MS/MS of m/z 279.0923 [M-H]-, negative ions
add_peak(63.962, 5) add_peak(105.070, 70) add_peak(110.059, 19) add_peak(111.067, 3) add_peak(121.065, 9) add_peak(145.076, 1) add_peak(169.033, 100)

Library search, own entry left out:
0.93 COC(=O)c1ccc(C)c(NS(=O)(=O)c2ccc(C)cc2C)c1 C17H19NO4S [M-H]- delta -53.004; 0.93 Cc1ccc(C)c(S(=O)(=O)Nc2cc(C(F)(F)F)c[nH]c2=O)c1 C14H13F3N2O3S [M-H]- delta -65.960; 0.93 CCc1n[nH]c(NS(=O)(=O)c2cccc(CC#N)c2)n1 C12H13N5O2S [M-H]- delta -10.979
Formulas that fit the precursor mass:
C12H16N4O2S (+0.6 ppm), C11H18ClFN2O3 (+2.1 ppm), C10H18FN2O4P (+2.7 ppm); 29 CHNOPSFCl formulas within 10 ppm
Based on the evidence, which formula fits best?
C12H16N4O2S
Fragment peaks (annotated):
169.033 C8H9O2S-, 111.067 C4H7N4-, 105.070 C8H9-, 63.962 O2S-
Tentative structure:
CCc1n[nH]c(NS(=O)(=O)c2cc(C)ccc2C)n1
Proposed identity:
N-(3-ethyl-1H-1,2,4-triazol-5-yl)-2,5-dimethylbenzene-1-sulfonamide
Which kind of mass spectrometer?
Bruker timsTOF Pro 2
Energy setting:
40 eV
Collision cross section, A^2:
173.9
